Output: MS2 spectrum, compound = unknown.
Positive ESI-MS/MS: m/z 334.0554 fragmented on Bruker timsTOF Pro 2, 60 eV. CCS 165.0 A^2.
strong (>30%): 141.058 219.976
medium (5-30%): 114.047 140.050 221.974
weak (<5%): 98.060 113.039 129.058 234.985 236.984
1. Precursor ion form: [M+H]+
2. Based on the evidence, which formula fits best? C15H16BrN3O
3. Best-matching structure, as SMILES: O=C1CCN(Cc2cc(Br)cc3cccnc23)CCN1
